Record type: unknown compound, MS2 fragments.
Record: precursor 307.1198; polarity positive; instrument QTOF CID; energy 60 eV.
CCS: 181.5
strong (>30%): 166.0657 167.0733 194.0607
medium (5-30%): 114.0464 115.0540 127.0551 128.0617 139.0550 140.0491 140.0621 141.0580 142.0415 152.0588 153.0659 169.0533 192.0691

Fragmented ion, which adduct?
[M+H]+
What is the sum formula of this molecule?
C17H14N4O2
Proposed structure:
COc1ccc2ccccc2c1-c1cc(Cn2cncn2)on1
Give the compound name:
1-{[3-(2-methoxynaphthalen-1-yl)-1,2-oxazol-5-yl]methyl}-1H-1,2,4-triazole
